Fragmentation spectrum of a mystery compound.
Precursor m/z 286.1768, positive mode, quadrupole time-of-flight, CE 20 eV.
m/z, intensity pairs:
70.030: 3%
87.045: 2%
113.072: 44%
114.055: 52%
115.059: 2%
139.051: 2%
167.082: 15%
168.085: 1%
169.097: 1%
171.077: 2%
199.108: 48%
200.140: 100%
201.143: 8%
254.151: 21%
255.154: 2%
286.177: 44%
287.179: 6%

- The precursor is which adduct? [M+H]+
- So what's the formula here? C13H23N3O4
- Output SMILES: COCCC(=O)N1CCN(C(=O)N2CCOCC2)CC1
